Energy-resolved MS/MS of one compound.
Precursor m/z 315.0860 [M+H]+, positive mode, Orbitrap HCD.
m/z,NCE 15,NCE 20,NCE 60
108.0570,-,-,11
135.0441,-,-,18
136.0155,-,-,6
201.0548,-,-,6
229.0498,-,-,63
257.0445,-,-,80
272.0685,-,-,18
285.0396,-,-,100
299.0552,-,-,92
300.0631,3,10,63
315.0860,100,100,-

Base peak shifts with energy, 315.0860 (C17H15O6+) first, then 285.0396 (C15H9O6+) at the top of the ramp.
Annotate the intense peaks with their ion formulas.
300.0631 C16H12O6+; 299.0552 C16H11O6+; 285.0396 C15H9O6+; 272.0685 C15H12O5+; 257.0445 C14H9O5+; 135.0441 C8H7O2+; 108.0570 C7H8O+
Elemental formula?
C17H14O6
Report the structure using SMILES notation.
COc1ccc(-c2oc3cc(O)cc(O)c3c(=O)c2OC)cc1
Name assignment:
Ermanin
